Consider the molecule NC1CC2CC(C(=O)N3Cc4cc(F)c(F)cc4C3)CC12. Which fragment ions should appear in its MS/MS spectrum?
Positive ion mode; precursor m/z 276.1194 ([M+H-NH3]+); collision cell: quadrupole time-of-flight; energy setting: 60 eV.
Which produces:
tall [> 30 %]: 127.036 [C7H5F2+]; 153.039 [C8H5F2N+]
medium [5–30 %]: 77.039 [C6H5+]; 101.020; 107.030; 126.028 [C7H4F2+]; 164.032 [C9H4F2N+]; 182.041 [C9H6F2NO+]
Collision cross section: 158.6
